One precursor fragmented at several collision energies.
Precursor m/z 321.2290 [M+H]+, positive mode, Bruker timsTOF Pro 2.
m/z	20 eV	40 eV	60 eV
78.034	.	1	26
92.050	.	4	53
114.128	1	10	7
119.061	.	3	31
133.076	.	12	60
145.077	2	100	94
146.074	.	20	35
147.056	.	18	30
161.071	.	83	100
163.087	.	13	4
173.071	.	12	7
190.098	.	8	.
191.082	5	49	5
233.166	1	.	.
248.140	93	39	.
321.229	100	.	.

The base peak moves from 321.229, C17H29N4O2+, at the lowest energy to 161.071, C9H9N2O+, at the highest.
- Major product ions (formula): 248.140 C13H18N3O2+; 191.082 C10H11N2O2+; 173.071 C10H9N2O+; 163.087 C9H11N2O+; 161.071 C9H9N2O+; 147.056 C8H7N2O+; 145.077 C9H9N2+; 133.076 C8H9N2+
- Predicted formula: C17H28N4O2
- Which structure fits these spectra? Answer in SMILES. CCN(CC)C(C)CNC(=O)c1cccnc1N1CCOCC1
